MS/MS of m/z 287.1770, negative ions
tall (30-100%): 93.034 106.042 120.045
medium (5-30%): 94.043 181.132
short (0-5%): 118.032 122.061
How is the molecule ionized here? [M-H]-
MolecularFormula: C17H24N2O2
Identify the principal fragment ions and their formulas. 181.132 C10H17N2O-, 120.045 C7H6NO-, 106.042 C7H6O-, 94.043 C6H6O-, 93.034 C6H5O-
Calculate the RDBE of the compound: 7
Contained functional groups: amide; phenol; secondary amine; benzene ring
Inferred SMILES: C1CCC(NCc2cccc(O)c2)(C(=O)NCC2CC2)C1
MS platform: Bruker timsTOF Pro 2
CE: 60 eV
CCS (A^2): 174.0
